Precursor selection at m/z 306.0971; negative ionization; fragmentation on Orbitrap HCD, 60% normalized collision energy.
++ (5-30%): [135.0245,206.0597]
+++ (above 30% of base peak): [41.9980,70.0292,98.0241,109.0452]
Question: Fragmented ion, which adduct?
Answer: [M-H]-
Question: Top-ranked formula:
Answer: C16H18FNO2S
Question: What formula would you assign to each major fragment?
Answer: 109.0452 C7H6F-, 98.0241 C4H4NO2-, 70.0292 C3H4NO-, 41.9980 CNO-
Question: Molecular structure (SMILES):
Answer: CC(O)(CNC(=O)Cc1ccc(F)cc1)Cc1ccsc1
Question: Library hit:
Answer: 2-(4-fluorophenyl)-N-{2-hydroxy-2-[(thiophen-3-yl)methyl]propyl}acetamide
